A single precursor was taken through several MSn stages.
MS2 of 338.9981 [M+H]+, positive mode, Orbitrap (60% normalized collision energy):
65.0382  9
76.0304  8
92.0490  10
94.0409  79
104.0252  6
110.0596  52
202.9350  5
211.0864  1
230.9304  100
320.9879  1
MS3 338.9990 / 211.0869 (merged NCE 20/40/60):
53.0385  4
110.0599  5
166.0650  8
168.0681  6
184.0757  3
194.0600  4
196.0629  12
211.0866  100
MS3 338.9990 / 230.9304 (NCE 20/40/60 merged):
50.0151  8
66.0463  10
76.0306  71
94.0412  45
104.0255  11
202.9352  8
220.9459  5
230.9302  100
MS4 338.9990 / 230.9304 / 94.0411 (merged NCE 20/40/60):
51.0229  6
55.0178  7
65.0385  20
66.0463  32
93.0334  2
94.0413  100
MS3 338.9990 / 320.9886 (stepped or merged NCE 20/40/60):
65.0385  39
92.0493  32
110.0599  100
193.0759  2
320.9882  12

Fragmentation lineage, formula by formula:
C13H12IN2O+, minus HI gives C13H11N2O+
C13H12IN2O+, minus C6H8N2 gives C7H4IO+
C13H12IN2O+, minus H2O gives C13H10IN2+
FORMULA: C13H11IN2O
NAME: 2-iodo-N-(3-methylpyridin-2-yl)benzamide
SMILES: Cc1cccnc1NC(=O)c1ccccc1I
